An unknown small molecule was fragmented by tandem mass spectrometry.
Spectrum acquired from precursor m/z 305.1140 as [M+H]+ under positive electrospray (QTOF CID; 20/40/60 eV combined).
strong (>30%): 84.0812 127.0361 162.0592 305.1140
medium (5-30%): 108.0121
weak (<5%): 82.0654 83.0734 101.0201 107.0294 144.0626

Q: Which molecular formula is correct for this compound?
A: C13H18F2N2O2S
Q: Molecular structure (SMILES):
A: c1(F)ccc(F)cc1CNC1CCN(S(C)(=O)=O)CC1
